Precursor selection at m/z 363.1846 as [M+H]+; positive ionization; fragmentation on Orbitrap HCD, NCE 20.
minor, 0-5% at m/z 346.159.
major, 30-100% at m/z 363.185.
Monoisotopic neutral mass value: 362.1776
Neutral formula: C18H26N4O2S
Assign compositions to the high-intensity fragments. 346.159 C18H24N3O2S+
Elucidated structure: c1cc(C(C)(C)C)ccc1-c1nnc(SCC(N)=O)n1CCCOC
